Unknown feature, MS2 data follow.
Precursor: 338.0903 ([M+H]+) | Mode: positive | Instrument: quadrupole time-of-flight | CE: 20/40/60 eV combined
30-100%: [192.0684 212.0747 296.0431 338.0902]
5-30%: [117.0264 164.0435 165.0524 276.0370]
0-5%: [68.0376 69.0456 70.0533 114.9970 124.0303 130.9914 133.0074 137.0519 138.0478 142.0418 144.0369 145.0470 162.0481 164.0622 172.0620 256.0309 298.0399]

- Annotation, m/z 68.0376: C3H4N2+
- So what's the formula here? C11H14F3N5O2S
- Structural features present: sulfonamide; pyrazole; trifluoromethyl
- Connectivity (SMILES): N(c1cn(C)nc1C(F)(F)F)S(=O)(=O)c1cnn(C(C)C)c1
